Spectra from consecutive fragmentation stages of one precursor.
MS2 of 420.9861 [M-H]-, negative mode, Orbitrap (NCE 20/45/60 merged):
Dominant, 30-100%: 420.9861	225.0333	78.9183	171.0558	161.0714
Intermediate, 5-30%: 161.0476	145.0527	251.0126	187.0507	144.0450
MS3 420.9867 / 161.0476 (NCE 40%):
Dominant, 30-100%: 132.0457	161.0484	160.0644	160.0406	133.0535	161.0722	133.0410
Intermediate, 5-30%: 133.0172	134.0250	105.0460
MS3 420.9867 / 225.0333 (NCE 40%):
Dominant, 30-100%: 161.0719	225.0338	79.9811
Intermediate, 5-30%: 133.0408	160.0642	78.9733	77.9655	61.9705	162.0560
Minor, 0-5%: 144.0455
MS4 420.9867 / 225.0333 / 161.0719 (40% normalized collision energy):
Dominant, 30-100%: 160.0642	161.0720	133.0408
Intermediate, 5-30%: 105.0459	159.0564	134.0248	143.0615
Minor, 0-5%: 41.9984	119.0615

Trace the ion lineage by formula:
C17H14BrN2O4S-, minus C8H5BrO gives C9H9N2O3S-
- What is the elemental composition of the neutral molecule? C17H15BrN2O4S
- SMILES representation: O=C1CCc2cc(S(=O)(=O)NC(=O)Cc3ccc(Br)cc3)ccc2N1
